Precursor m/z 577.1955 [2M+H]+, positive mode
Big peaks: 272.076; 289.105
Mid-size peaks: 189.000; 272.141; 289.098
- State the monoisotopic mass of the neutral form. 288.0944
- What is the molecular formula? C12H17FN2O3S
- Calculated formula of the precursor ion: C24H35F2N4O6S2+
- MS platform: Bruker timsTOF Pro 2
- Collision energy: 40 eV
- CCS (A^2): 235.8
